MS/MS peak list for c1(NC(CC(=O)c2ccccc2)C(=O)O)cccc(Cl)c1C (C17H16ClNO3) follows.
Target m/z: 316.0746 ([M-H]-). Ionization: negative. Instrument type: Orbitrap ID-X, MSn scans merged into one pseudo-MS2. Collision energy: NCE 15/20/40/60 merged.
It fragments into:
316.0734 6
196.0161 6
175.0391 100
152.0270 6
140.0267 24
131.0501 46
103.0553 68
